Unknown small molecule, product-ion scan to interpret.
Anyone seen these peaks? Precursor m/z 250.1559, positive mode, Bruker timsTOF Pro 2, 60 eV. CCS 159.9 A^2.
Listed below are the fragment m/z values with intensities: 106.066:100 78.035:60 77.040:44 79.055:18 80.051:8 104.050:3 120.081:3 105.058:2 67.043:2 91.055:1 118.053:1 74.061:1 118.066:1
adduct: [M+H]+
formula: C13H19N3O2
smiles: CCc1cccnc1C(=O)NCC1CNCCO1
